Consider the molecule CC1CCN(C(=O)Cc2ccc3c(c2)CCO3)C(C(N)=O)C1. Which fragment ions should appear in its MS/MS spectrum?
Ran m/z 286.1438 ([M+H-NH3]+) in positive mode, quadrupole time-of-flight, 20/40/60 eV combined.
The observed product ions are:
98.0968 100
105.0700 5
133.0655 48
149.0235 4
258.1497 20
286.1448 4
Ion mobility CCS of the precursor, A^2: 174.4
